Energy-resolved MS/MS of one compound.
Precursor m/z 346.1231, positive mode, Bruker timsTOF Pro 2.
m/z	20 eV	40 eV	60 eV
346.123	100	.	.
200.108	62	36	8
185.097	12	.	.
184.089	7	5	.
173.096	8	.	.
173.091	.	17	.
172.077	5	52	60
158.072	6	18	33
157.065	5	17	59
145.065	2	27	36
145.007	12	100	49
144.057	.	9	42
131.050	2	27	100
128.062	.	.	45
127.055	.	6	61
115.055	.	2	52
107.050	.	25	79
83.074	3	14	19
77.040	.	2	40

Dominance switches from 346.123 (C17H20N3O3S+) to 131.050 (C9H7O+) across the collision energy range.
Q: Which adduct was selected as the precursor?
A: [M+H]+
Q: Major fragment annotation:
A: 200.108 C13H14NO+, 185.097 C13H13O+, 172.077 C11H10NO+, 157.065 C11H9O+, 145.065 C10H9O+, 145.007 C4H5N2O2S+, 144.057 C5H10N3S+, 131.050 C9H7O+
Q: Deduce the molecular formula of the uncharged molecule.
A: C17H19N3O3S
Q: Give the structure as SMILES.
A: Cn1cc(S(=O)(=O)N2CCCC3(C=Cc4ccccc4O3)C2)cn1
